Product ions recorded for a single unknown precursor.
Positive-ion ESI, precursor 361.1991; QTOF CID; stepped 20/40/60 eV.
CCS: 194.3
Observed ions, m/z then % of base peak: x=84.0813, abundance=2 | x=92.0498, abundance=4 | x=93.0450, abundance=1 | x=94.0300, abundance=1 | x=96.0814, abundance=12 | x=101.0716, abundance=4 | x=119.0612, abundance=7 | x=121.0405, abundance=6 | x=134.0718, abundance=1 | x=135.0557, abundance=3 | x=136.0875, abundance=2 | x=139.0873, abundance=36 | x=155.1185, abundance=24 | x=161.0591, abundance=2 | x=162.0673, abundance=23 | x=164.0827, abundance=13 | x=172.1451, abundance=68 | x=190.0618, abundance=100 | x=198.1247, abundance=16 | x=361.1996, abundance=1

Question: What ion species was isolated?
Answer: [M+H]+
Question: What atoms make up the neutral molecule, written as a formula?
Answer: C17H24N6O3
Question: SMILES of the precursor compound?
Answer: CNC(=O)CN1CCC(NC(=O)Nc2cc(-c3ccco3)nn2C)CC1
